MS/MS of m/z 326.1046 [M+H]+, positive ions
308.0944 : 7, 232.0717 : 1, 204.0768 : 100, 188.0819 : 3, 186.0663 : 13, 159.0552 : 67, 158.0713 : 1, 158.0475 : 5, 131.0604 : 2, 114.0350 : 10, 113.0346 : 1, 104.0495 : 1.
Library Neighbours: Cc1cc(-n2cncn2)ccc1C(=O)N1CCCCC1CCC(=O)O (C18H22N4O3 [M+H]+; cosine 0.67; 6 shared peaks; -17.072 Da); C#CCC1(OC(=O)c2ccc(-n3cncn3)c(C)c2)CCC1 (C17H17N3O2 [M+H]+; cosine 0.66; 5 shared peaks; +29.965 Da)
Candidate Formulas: C16H12FN5O2 (-0.6 ppm), C11H12F5N5O (+3.5 ppm), C11H21ClN3O4P (+4.6 ppm); 30 CHNOPSFCl formulas within 5 ppm
Formula: C16H12FN5O2
Fragments: 308.0944 C16H11FN5O+, 186.0663 C10H8N3O+
Smiles: Cc1cc(Oc2cncnc2)cc(C(=O)Nc2ccc(F)cn2)n1
Name: Auglurant
Instrument: Orbitrap ID-X
Collision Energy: NCE 45%
